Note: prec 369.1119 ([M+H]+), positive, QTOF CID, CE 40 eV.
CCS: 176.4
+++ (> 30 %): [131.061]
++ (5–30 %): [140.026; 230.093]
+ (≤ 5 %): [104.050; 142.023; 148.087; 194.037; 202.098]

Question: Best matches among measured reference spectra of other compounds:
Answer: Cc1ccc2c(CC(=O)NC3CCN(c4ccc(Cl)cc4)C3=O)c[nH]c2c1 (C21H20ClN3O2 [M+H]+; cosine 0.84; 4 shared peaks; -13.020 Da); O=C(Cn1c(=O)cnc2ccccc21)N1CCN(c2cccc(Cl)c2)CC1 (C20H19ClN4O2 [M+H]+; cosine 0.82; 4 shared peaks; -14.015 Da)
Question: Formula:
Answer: C19H17ClN4O2
Question: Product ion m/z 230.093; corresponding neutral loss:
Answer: C7H6ClN
Question: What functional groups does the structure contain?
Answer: amide, lactam, benzene ring, imidazole, aryl chloride
Question: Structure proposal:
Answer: O=C(NCc1nc2ccccc2[nH]1)C1CC(=O)N(c2ccc(Cl)cc2)C1
